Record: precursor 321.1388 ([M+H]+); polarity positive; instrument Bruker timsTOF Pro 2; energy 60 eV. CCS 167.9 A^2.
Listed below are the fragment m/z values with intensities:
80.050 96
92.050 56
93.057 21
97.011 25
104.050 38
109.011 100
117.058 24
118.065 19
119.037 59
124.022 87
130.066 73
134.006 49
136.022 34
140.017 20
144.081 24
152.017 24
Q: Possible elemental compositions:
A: C15H20N4O2S (+2.6 ppm), C15H17FN4O3 (+9.5 ppm), C20H20N2S (-10.0 ppm); 48 CHNOPSFCl formulas within 10 ppm
Q: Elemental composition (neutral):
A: C15H20N4O2S
Q: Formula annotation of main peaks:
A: 136.022 C7H6NS+, 134.006 C7H4NS+, 130.066 C9H8N+, 124.022 C6H6NS+, 109.011 C6H5S+, 104.050 C7H6N+, 92.050 C6H6N+, 80.050 C5H6N+
Q: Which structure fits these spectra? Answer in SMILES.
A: CCS(=O)(=O)c1ccccc1N1CCC(n2ccnn2)CC1
Q: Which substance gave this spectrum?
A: 1-[2-(ethanesulfonyl)phenyl]-4-(1H-1,2,3-triazol-1-yl)piperidine
